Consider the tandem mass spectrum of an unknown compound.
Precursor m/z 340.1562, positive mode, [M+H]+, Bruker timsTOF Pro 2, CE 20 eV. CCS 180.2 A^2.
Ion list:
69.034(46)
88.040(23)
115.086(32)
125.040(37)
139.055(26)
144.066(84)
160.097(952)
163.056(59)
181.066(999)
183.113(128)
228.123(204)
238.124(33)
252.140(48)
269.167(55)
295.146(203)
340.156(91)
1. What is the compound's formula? C17H22FNO5
2. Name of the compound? 2-[4-(2-fluorophenoxy)-N-(oxan-4-yl)butanamido]acetic acid
3. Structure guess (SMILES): O=C(O)CN(C(=O)CCCOc1ccccc1F)C1CCOCC1
